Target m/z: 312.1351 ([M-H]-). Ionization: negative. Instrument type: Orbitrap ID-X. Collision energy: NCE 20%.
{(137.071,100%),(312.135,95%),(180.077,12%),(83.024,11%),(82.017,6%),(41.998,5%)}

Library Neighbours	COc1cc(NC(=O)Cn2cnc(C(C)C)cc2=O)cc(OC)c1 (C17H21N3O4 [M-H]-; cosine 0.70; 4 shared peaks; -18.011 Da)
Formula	C17H19N3O3
Groups	amide, benzene ring, pyrimidine
Smiles	Cc1ncn(CC(=O)NCC2COc3ccccc32)c(=O)c1C
